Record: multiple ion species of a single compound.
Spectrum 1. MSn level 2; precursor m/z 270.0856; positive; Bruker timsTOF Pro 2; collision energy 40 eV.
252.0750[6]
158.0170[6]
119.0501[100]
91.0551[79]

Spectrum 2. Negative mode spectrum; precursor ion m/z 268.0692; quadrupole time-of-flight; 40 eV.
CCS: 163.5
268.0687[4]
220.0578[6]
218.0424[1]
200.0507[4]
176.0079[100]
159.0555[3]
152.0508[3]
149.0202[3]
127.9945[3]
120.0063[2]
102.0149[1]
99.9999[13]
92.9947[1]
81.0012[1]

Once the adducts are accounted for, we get 269.0783 from 270.0856 as [M+H]+, 269.0765 from 268.0692 as [M-H]-.
1. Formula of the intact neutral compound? C12H10F3N3O
2. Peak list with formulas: from the [M-H]- precursor, 176.0079 C5HF3N3O-, 99.9999 C4F2N-
3. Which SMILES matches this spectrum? c1(C(=O)Nc2cc(C(F)(F)F)n[nH]2)ccc(C)cc1
